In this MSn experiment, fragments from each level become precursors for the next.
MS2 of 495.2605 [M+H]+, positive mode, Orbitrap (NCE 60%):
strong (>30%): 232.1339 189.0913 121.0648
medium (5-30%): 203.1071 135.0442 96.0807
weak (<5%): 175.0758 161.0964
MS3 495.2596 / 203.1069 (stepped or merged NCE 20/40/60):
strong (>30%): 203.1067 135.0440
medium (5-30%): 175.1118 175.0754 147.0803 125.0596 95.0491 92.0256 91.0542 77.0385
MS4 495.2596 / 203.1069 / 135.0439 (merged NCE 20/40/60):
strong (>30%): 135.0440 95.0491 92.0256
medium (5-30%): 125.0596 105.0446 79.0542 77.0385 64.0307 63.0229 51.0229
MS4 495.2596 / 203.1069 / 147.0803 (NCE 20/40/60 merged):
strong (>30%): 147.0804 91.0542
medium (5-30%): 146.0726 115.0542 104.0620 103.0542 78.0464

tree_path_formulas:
C27H35N4O5+, minus C14H20N4O3 gives C13H15O2+, minus C5H8 gives C8H7O2+
C27H35N4O5+, minus C14H20N4O3 gives C13H15O2+, minus C3H4O gives C10H11O+
formula	C27H34N4O5
smiles	COc1ccc(C(=O)C2CCN(CC(=O)N(Cc3nc4c(c(=O)[nH]3)COCC4)CC3CC3)CC2)cc1
name	NVP-TNKS656
